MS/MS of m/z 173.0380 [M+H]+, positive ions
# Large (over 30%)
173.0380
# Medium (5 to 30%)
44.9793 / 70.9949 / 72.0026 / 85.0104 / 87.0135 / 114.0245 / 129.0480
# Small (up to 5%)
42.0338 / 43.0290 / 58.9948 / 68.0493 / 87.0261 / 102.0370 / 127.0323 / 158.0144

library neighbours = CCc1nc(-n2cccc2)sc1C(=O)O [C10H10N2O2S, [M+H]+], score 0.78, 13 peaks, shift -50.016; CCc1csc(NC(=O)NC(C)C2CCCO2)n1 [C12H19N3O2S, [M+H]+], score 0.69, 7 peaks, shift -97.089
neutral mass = 172.0306
formula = C6H8N2O2S
fragments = 158.0144 C5H6N2O2S+; 129.0480 C5H9N2S+; 114.0245 C4H6N2S+
rdbe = 4
groups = carboxylic acid, thiazole
smiles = c1(CC)nc(N)sc1C(=O)O
instrument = Orbitrap ID-X, MSn scans merged into one pseudo-MS2
collision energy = stepped or merged NCE 20/40/45/60
